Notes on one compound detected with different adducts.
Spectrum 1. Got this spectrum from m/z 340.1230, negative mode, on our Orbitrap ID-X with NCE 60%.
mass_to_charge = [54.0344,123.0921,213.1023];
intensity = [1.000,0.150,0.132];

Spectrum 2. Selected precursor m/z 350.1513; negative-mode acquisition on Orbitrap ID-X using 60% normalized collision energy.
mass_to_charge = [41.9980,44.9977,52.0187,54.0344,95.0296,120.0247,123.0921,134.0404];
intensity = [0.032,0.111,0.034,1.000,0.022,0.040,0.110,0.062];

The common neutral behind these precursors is 305.1536 from 340.1230 as [M+Cl]-, 305.1531 from 350.1513 as [M+HCOO]-.
- Formula: C16H20FN3O2
- Annotated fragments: from the [M+HCOO]- precursor, 134.0404 C8H5FN-, 123.0921 C7H11N2-, 120.0247 C7H3FN-, 41.9980 CNO-
- Structure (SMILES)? CC(C)c1cc(C(=O)NC(CO)c2ccc(F)cc2)n(C)n1
